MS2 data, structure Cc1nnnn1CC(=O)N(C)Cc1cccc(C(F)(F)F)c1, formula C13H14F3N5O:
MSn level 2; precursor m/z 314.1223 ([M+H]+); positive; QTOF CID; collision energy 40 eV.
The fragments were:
Mass|Intensity
109.0451|44
159.0422|1000
202.0844|69
230.0795|66
